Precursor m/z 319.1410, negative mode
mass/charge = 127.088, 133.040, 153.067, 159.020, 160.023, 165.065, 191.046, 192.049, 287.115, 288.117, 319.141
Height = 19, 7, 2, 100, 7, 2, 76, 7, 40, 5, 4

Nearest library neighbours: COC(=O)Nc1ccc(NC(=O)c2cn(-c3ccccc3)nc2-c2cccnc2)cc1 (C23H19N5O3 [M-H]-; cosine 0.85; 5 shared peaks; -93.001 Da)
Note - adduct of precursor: [M-H]-
Formula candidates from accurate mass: C15H20N4O4 (-0.6 ppm), C15H23ClF2N2O (+4.9 ppm), C11H24N6OS2 (+9.3 ppm); 31 CHNOPSFCl formulas within 10 ppm
Which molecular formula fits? C15H20N4O4
Product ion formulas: 287.115 C14H15N4O3-; 191.046 C9H7N2O3-; 159.020 C8H3N2O2-; 133.040 C7H5N2O-; 127.088 C6H11N2O-
Sum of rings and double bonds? 8
Q: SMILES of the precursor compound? COC(=O)Cc1cccc(NC(=O)N2CCCC(C(N)=O)C2)n1
Which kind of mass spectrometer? Bruker timsTOF Pro 2
Collision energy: 20 eV
CCS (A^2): 200.2
